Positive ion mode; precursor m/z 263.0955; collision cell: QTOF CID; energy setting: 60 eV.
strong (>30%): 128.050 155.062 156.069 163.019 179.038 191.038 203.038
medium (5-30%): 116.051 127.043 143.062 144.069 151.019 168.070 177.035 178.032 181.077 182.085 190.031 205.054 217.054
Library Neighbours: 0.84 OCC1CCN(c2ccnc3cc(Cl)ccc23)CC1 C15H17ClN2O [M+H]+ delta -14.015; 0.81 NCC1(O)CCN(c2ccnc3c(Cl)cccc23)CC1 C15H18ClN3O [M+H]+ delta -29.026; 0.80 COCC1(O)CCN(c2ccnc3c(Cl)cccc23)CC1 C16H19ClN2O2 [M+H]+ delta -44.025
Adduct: [M+H]+
Candidate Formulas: C14H15ClN2O (+3.6 ppm), C7H17F2N2O4P (-4.5 ppm), C17H11FN2 (-9.2 ppm), C11H19ClN2OS (-9.3 ppm); 25 CHNOPSFCl formulas within 10 ppm
Formula: C14H15ClN2O
Groups: alcohol; benzene ring; pyridine; piperidine; aryl chloride
Smiles: OC1CCCN(c2ccnc3c(Cl)cccc23)C1
